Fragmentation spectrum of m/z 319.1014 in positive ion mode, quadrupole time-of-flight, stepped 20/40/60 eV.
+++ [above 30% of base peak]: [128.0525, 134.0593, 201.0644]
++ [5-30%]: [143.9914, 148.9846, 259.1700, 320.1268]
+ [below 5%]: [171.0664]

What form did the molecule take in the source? [M+H]+. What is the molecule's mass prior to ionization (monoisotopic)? 318.0935. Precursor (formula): C17H17ClFN2O+. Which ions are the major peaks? 134.0593 C8H8NO+. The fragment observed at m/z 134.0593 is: C8H8NO+. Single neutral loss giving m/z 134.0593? C9H9ClFN. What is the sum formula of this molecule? C17H16ClFN2O. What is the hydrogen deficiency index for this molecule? 10. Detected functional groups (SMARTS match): lactam; aniline nitrogen; benzene ring; aryl fluoride; aryl chloride. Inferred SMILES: c1cc(C(C)Nc2ccc3c(c2)NC(=O)CC3)cc(Cl)c1F.
